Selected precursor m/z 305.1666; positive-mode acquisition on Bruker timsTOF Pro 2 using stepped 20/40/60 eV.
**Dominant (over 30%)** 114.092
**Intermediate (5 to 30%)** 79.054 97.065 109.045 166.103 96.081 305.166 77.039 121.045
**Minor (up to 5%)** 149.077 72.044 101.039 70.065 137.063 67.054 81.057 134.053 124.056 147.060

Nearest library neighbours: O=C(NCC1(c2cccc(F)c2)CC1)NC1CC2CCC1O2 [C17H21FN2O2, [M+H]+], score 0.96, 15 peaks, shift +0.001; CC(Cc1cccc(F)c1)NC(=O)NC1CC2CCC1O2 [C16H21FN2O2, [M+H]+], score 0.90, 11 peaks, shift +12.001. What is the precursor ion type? [M+H]+. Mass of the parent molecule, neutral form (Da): 304.1587. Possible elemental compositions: C10H21FN8S (-0.2 ppm), C14H22F2N2O3 (-1.7 ppm), C17H21FN2O2 (+2.0 ppm), C14H25ClF4 (+4.1 ppm), C12H21F5N2O (+6.3 ppm); 23 CHNOPSFCl formulas within 10 ppm. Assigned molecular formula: C17H21FN2O2. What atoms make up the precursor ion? C17H22FN2O2+. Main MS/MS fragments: 166.103 C10H13FN+, 121.045 C8H6F+, 114.092 C6H12NO+, 109.045 C7H6F+, 97.065 C6H9O+, 96.081 C6H10N+, 79.054 C6H7+, 77.039 C6H5+. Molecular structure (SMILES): C1C2CCC(O2)C1NC(=O)NCC1(c2ccc(F)cc2)CC1.
